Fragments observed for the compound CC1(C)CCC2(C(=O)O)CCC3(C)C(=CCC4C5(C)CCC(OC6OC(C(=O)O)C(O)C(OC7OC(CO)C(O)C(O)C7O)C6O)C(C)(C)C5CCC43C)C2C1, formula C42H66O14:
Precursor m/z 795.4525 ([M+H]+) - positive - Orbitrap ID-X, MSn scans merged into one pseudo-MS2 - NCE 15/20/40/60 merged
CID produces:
       m/z          I Annotation
    85.028         20    C4H5O2+
    91.039         16    C3H7O3+
    95.085         24     C7H11+
   107.085         20     C8H11+
   119.086         23     C9H11+
   121.101         18     C9H13+
   127.039         19    C6H7O3+
   141.018         29    C6H5O4+
   145.050         23    C6H9O4+
   159.029         25    C6H7O5+
   163.060         93   C6H11O5+
   189.164         33    C14H21+
   191.180         26    C14H23+
   201.164         15    C15H21+
   203.180         33    C15H23+
   205.196         21    C15H25+
   247.170         21  C16H23O2+
   321.082         18 C12H17O10+
   339.093         47 C12H19O11+
   439.358        100  C30H47O2+
